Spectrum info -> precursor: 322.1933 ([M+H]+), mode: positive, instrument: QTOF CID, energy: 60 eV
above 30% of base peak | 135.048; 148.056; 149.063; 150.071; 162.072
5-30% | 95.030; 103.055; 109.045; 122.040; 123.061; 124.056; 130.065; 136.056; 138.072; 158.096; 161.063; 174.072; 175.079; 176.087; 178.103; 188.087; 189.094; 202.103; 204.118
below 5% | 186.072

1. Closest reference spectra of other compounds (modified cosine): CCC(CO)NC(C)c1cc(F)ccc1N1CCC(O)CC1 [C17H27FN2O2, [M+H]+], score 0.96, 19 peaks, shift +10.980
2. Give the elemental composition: C17H24FN3O2
3. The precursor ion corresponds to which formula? C17H25FN3O2+
4. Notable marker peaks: 109.045 = fluorobenzyl
5. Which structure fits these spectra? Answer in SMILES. C=CCNC(=O)NC(C)c1cc(F)ccc1N1CCC(O)CC1
